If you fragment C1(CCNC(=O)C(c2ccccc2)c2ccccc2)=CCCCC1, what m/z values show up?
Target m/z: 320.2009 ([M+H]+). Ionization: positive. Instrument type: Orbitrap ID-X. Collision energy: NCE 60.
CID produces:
55.054/20[C4H7+] 58.065/31 67.054/436[C5H7+] 79.054/36[C6H7+] 81.070/38[C6H9+] 91.054/35[C7H7+] 106.065/325[C7H8N+] 109.101/83[C8H13+] 118.065/67[C8H8N+] 121.064/48[C8H9O+] 134.060/49[C8H8NO+] 150.091/69[C9H12NO+] 152.062/64 165.070/90[C13H9+] 166.078/35[C13H10+] 167.085/1000[C13H11+] 179.085/31[C14H11+] 196.112/71[C14H14N+]
